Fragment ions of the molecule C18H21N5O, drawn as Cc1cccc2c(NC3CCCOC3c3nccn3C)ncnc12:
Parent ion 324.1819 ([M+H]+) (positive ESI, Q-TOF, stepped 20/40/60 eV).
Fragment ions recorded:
{83.060, 13.7} {95.061, 11.1} {96.068, 10.0} {97.076, 2.7} {109.040, 3.4} {109.076, 2.3} {123.056, 3.6} {135.092, 2.8} {137.071, 71.8} {143.061, 3.7} {160.088, 14.1} {165.103, 100.0} {324.183, 44.3}
